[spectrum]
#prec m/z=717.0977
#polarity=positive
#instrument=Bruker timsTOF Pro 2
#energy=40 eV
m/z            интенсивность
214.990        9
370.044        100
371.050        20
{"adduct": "[2M+Na]+", "formula": "C16H11F2N3O2S"}
